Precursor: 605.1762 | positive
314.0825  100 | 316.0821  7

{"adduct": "[2M+Na]+", "formula": "C15H17NO3S", "instrument": "Bruker timsTOF Pro 2", "collision_energy": "20 eV", "ccs": "237.5"}
